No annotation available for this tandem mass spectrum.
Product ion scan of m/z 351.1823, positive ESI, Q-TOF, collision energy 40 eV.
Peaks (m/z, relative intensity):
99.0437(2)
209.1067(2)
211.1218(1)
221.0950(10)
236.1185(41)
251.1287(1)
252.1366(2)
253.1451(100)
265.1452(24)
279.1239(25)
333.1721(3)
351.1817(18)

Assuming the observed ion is [M+H]+, M is 351.1823 - 1.0073 = 350.1750 Da.
Candidate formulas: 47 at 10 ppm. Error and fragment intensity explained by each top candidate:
C20H22N4O2 +2.1 ppm, 100%
C10H20F2N10O2 +3.3 ppm, 94%
C12H26N6O4S +4.0 ppm, 100%
C13H19FN10O +6.5 ppm, 100%
Parsimony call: C20H22N4O2 (+2.1 ppm, RDBE 12) beats C12H26N6O4S, which covers the fragments equally but needs more heteroatom kinds.
Reading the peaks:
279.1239 C16H15N4O+, loss of C4H8O
265.1452 C16H17N4+, loss of C4H6O2
253.1451 C15H17N4+, loss of C5H6O2
236.1185 C15H14N3+, loss of C5H9NO2
Likely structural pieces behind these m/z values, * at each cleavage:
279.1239 *C(=O)Nc1ncnc2c1c(C)c(C)n2-c1cccc(C)c1
253.1451 *Nc1ncnc2c1c(C)c(C)n2-c1cccc(C)c1
236.1185 *c1ncnc2c1c(C)c(C)n2-c1cccc(C)c1
The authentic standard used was N-[5,6-dimethyl-7-(3-methylphenyl)-7H-pyrrolo[2,3-d]pyrimidin-4-yl]oxolane-3-carboxamide, C20H22N4O2, SMILES Cc1cccc(-n2c(C)c(C)c3c(NC(=O)C4CCOC4)ncnc32)c1.
